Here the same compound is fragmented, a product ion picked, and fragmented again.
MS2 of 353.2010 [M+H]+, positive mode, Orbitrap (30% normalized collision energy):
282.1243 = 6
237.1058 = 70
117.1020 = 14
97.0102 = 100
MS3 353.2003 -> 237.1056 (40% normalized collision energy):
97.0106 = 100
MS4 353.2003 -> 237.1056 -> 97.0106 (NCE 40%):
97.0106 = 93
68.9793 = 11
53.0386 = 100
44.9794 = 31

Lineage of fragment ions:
C17H29N4O2S+ -(C5H12N2O)-> C12H17N2OS+ -(C7H12N2O)-> C5H5S+
What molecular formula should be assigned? C17H28N4O2S
Structural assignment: CC(NC(=O)NCC1CCN(Cc2cccs2)CC1)C(=O)N(C)C
